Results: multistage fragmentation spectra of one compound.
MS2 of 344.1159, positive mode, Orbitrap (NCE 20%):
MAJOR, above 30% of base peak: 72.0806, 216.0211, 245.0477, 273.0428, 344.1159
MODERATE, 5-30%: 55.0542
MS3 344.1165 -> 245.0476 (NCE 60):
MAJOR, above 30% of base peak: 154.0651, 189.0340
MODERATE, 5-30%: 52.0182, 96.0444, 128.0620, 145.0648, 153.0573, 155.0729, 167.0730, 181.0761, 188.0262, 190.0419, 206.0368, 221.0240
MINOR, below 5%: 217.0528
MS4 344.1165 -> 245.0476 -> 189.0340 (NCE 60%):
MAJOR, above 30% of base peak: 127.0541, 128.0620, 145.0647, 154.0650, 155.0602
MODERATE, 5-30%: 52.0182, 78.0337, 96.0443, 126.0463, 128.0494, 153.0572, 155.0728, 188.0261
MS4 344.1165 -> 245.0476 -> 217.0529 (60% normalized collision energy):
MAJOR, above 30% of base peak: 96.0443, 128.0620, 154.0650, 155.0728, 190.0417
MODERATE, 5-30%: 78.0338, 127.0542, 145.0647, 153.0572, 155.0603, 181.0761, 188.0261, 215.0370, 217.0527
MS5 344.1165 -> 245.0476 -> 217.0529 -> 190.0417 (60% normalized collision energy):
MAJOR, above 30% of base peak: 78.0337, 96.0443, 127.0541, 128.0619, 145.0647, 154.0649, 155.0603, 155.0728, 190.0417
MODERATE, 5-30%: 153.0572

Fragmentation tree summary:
C18H19ClN3O2+ -(C5H9NO)-> C13H10ClN2O+ -(C2H2NO)-> C11H8ClN+
C18H19ClN3O2+ -(C5H9NO)-> C13H10ClN2O+ -(CO)-> C12H10ClN2+ -(CHN)-> C11H9ClN+
In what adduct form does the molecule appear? [M+H]+
Which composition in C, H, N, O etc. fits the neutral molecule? C18H18ClN3O2
State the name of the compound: 2-{[5-(4-chlorophenyl)pyridin-3-yl]formamido}-N-(cyclopropylmethyl)acetamide
2D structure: O=C(CNC(=O)c1cncc(-c2ccc(Cl)cc2)c1)NCC1CC1
